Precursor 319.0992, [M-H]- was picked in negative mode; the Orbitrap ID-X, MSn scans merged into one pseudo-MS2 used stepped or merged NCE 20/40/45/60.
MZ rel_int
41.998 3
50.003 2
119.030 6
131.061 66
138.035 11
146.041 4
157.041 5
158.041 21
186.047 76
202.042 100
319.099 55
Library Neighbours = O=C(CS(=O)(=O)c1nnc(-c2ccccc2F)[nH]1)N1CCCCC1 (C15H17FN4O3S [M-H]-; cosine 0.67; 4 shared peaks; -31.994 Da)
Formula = C18H13FN4O
Fragments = 157.041 C9H5N2O-, 146.041 C9H5FN-, 131.061 C8H7N2-
Smiles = Cc1ccccc1-c1noc(-c2cc(-c3ccc(F)cc3)n[nH]2)n1
Name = 5-[3-(4-fluorophenyl)-1H-pyrazol-5-yl]-3-(2-methylphenyl)-1,2,4-oxadiazole
